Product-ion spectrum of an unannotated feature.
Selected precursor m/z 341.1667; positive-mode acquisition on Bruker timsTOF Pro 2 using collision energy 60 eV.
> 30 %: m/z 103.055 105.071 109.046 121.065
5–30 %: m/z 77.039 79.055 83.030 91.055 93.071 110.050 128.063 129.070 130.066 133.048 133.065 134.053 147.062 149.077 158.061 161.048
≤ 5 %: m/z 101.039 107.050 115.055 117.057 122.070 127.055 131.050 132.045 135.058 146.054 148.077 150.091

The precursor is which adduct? [M+H]+. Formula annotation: C20H21FN2O2. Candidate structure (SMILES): O=C(NC1CC(c2cccc(F)c2)C1)N1CCc2ccc(O)cc2C1. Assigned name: 7-hydroxy-N-[(1r,3r)-3-(3-fluorophenyl)cyclobutyl]-1,2,3,4-tetrahydroisoquinoline-2-carboxamide.
